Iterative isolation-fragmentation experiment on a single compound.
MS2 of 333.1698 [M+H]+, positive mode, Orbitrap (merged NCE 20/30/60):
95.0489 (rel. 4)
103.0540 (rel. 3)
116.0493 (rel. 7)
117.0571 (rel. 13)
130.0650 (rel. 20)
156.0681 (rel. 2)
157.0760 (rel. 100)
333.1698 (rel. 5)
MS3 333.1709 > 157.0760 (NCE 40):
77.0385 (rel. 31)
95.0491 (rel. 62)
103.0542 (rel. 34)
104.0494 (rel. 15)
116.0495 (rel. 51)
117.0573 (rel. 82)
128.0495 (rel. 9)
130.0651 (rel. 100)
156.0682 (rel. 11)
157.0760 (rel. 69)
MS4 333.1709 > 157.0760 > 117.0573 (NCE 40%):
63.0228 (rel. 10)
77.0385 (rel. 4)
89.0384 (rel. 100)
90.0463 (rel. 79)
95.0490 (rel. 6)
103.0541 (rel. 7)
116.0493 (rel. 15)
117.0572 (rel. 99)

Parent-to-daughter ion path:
C20H21N4O+ -(C10H12N2O)-> C10H9N2+ -(C2H2N)-> C8H7N+
Question: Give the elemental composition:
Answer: C20H20N4O
Question: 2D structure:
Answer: O=C1CCCc2cc(NCc3ccn(-c4ccccc4)n3)ccc2N1
